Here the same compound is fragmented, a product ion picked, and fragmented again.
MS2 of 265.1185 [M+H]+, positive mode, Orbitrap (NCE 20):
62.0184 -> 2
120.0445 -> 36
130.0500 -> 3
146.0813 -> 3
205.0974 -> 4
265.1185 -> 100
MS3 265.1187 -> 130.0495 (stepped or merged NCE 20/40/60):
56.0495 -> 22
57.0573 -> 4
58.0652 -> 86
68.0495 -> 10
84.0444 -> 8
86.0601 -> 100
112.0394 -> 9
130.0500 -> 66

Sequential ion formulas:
C13H17N2O4+ -(C8H9NO)-> C5H8NO3+
{"formula": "C13H16N2O4", "smiles": "O=C(O)CC1COCCN1C(=O)Cc1ccncc1"}
